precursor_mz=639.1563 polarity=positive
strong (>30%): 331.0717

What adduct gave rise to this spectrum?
[2M+Na]+
Formula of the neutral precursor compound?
C14H16N2O4S
MS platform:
Bruker timsTOF Pro 2
Which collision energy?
20/40/60 eV combined
CCS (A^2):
234.8
